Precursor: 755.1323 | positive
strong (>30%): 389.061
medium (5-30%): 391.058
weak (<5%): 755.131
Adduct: [2M+Na]+
Formula: C16H18N2O4S2
Instrument: Bruker timsTOF Pro 2
Collision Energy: 20 eV
Ccs: 265.6
